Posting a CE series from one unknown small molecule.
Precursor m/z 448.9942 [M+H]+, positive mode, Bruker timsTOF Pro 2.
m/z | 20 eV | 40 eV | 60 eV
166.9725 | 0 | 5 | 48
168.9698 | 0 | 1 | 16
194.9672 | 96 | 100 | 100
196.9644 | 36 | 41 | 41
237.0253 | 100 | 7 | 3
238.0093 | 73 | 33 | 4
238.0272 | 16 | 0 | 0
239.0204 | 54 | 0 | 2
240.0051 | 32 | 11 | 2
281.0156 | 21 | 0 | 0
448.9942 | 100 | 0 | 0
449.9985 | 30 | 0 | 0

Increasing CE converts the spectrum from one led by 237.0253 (C11H10ClN2S+) to one led by 194.9672 (C9H4ClOS+).
1. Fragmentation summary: 238.0093 C11H9ClNOS+; 237.0253 C11H10ClN2S+; 194.9672 C9H4ClOS+
2. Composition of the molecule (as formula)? C20H14Cl2N2O2S2
3. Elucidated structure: c1cccc2c(Cl)c(C(=O)NCCNC(=O)c3sc4ccccc4c3Cl)sc12
